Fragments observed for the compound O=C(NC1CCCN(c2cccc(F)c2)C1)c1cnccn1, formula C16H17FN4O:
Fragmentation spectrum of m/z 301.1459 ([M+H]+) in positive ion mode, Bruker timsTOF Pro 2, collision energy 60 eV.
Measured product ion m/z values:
(74.016,40)|(75.024,96)|(79.030,122)|(95.030,1000)|(97.046,44)|(103.055,38)|(109.046,194)|(122.041,844)|(124.057,266)|(130.066,32)|(135.049,199)|(136.056,506)|(146.053,37)|(148.056,513)|(150.072,242)|(161.064,74)|(162.072,156)|(174.072,27)|(176.088,191)|(178.103,126)
Ion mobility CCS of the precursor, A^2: 175.4
